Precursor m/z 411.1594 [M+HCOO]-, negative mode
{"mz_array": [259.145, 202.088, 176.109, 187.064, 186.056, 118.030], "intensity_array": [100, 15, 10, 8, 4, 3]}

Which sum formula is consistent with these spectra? C18H26N2O4S. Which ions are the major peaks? 259.145 C15H19N2O2-, 202.088 C12H12NO2-, 186.056 C11H8NO2-, 176.109 C11H14NO-. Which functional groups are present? sulfone, methoxy, urea, benzene ring. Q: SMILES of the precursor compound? COc1ccc(C(NC(=O)N(CCS(C)(=O)=O)C2CC2)C2CC2)cc1. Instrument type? Bruker timsTOF Pro 2. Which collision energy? stepped 20/40/60 eV. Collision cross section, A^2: 199.3.
